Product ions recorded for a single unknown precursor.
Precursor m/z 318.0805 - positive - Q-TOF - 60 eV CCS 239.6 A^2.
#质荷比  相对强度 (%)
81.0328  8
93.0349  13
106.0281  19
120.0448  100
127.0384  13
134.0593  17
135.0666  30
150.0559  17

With [M+H]+ as the ion type, we get M = 318.0805 - 1.0073 = 317.0732.
Taking C16H15NO4S from the 55 candidates at 10 ppm (+3.3 ppm error, RDBE 10).
Key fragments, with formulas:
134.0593 C8H8NO+, loss of C8H8O3S
120.0448 C7H6NO+, loss of C9H10O3S
106.0281 C6H4NO+, loss of C10H12O3S
93.0349 C6H5O+, loss of C10H11NO3S
Hence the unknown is O=S(=O)(c1ccc2c(c1)CCO2)N1CCOc2ccccc21, corresponding to C16H15NO4S.
